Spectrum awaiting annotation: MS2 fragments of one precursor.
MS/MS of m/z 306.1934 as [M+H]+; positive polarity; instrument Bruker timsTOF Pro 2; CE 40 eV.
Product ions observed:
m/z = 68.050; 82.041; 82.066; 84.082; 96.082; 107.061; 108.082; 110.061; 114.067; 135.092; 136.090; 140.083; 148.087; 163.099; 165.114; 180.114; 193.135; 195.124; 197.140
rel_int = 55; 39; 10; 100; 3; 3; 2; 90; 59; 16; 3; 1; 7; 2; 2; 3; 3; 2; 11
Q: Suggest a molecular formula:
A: C15H23N5O2
Q: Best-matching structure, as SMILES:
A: COCc1n[nH]c(C2CCCCN2Cc2c(C)noc2C)n1
